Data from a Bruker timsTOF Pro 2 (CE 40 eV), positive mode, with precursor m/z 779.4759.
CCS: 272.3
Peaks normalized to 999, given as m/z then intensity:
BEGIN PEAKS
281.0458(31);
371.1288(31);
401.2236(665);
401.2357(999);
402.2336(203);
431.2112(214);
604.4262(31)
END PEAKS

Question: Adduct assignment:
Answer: [2M+Na]+
Question: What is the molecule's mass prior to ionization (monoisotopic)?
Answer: 378.2420
Question: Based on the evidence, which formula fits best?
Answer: C23H30N4O
Question: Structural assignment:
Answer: c1cc(N2CCCN(C(=O)C3(c4cccc(C)c4)CCCC3)CC2)nnc1C
